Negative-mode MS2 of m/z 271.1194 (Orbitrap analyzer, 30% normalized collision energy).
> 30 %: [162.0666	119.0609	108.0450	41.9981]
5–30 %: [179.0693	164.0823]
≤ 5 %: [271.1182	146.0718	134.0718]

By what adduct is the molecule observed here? [M-H]-. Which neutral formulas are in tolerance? C14H24OS2 (-0.7 ppm), C14H16N4O2 (-2.4 ppm), C11H22F2O3S (+3.3 ppm); 9 CHNOPSFCl formulas within 5 ppm. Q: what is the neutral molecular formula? C14H16N4O2. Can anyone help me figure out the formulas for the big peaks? 179.0693 C8H9N3O2-, 164.0823 C8H10N3O-, 162.0666 C8H8N3O-, 134.0718 C7H8N3-, 119.0609 C7H7N2-, 108.0450 C6H6NO-, 41.9981 CNO-. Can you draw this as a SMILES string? O=C(NOCc1cccnc1)C1CCCc2cn[nH]c21.
